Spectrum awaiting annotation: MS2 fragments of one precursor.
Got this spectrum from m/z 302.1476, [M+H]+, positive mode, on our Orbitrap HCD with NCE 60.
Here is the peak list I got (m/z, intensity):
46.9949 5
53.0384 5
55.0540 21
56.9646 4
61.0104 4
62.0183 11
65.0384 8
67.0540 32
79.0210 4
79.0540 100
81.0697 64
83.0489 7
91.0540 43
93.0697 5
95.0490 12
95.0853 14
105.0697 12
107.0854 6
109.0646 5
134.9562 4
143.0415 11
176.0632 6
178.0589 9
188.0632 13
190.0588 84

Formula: C14H18F3N3O
Proposed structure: Cc1cc(C(F)(F)F)nc(N2CCCC23CCOCC3)n1
